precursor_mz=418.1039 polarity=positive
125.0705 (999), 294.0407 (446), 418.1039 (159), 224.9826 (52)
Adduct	[M+H]+
Candidate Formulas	C17H18F3N3O4S (-0.9 ppm), C17H22Cl2FN5S (+2.2 ppm), C12H22ClFN5O6P (-3.4 ppm), C18H14F3N7S (-4.1 ppm), C14H25ClF5NOS2 (-4.8 ppm); 113 CHNOPSFCl formulas within 5 ppm
Formula	C17H18F3N3O4S
Rdbe	9
Smiles	Cc1cc(C)nc(OC2CCN(S(=O)(=O)c3ccc(OC(F)(F)F)cc3)C2)n1
Instrument	Orbitrap ID-X
Collision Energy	NCE 20
